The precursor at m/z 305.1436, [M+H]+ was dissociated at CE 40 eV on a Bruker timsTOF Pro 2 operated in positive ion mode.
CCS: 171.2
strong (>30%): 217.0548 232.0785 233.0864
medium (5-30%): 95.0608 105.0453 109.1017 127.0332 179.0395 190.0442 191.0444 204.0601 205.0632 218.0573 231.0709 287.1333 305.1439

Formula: C15H20N4OS
Smiles: CC1(C)CN(c2nnc(-c3ccccn3)s2)CC(C)(C)O1
